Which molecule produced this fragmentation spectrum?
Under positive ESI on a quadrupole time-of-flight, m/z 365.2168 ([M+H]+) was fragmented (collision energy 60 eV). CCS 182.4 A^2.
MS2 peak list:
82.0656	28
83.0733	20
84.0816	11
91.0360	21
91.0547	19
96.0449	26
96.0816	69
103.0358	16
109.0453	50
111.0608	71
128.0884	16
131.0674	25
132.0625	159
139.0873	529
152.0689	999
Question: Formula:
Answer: C16H27F3N4O2
Question: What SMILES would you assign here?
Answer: CNC(=O)CN1CCC(NC(=O)N2CCC(C(F)(F)F)C2(C)C)CC1
